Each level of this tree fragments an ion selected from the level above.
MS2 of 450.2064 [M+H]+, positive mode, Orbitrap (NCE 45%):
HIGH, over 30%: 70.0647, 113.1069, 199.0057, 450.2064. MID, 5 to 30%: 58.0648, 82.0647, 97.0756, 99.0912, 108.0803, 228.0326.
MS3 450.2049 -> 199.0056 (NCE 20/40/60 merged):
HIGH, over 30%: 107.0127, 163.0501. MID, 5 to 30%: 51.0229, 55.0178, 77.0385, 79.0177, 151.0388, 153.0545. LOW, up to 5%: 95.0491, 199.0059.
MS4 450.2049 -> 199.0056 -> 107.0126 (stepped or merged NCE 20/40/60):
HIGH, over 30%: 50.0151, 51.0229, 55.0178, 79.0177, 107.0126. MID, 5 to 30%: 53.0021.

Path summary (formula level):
C22H32N3O5S+ -(C14H25N3O)-> C8H7O4S+ -(C2H4O2S)-> C6H3O2+
Suggest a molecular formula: C22H31N3O5S. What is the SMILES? CN1CCN(CC#CCOC2CCN(S(=O)(=O)c3ccc4c(c3)OCCO4)CC2)CC1.
